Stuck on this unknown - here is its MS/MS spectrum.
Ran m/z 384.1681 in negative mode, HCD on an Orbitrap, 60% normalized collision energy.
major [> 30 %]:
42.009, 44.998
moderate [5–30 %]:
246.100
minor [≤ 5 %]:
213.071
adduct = [M+HCOO]-
neutral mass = 339.1695
precursor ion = C19H22N5O4-
fragments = 246.100 C11H12N5O2-
formula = C18H21N5O2
rdbe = 11
groups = benzene ring
smiles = n1nc(NCc2ccc(OCc3ccccc3)c(OCC)c2)n(C)n1
